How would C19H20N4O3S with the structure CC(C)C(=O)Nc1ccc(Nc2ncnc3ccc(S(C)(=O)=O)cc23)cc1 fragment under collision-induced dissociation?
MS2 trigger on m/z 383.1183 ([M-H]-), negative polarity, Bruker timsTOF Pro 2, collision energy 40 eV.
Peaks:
219.081 (3), 233.088 (10), 234.091 (40), 246.104 (58), 248.107 (3), 260.120 (100), 261.079 (37, C15H9N4O-), 277.073 (2), 289.110 (20, C17H13N4O-), 303.125 (12, C18H15N4O-), 304.132 (15, C18H16N4O-), 312.069 (18), 383.118 (78, C19H19N4O3S-)
CCS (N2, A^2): 201.2
